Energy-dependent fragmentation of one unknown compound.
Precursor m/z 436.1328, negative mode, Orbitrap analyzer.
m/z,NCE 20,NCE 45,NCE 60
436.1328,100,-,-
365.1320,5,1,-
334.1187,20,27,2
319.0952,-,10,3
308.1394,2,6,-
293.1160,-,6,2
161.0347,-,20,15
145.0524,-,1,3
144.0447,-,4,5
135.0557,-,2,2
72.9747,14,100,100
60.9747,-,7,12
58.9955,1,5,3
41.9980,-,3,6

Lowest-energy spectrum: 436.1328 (C23H22N3O4S-) on top. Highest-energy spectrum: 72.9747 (C2HOS-) on top.
Precursor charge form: [M-H]-. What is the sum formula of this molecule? C23H23N3O4S. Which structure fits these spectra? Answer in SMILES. COc1ccc2[nH]cc(CCNC(=O)c3ccc(NC(=O)C4=CSCCO4)cc3)c2c1. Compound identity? N-(4-{[2-(5-METHOXY-1H-INDOL-3-YL)ETHYL]CARBAMOYL}PHENYL)-5,6-DIHYDRO-1,4-OXATHIINE-2-CARBOXAMIDE.
